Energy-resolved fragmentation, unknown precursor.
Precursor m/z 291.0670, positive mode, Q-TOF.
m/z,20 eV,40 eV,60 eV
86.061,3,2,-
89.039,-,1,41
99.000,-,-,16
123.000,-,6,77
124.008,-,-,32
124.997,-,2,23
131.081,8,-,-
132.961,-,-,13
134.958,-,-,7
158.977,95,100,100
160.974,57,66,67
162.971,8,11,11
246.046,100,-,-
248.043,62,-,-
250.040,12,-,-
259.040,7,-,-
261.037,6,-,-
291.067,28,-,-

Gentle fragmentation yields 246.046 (C11H14Cl2NO+) as the main ion, while stronger fragmentation makes 158.977 (C7H5Cl2+) the main ion.
ADDUCT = [M+H]+
FRAGMENTS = 246.046 C11H14Cl2NO+, 158.977 C7H5Cl2+, 124.008 C7H5Cl+, 123.000 C7H4Cl+, 89.039 C7H5+
FORMULA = C12H16Cl2N2O2
SMILES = COCCN(CC(N)=O)Cc1ccc(Cl)c(Cl)c1
